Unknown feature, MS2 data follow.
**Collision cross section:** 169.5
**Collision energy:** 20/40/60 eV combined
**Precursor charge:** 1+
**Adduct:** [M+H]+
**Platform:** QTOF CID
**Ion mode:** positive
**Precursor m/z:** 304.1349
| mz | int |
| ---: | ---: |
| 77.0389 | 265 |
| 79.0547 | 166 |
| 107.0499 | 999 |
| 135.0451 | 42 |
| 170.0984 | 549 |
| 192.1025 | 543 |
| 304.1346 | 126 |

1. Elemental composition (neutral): C17H18FNO3
2. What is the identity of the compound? N-[2-(2-fluorophenoxy)propyl]-2-(2-hydroxyphenyl)acetamide
3. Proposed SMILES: CC(CNC(=O)Cc1ccccc1O)Oc1ccccc1F
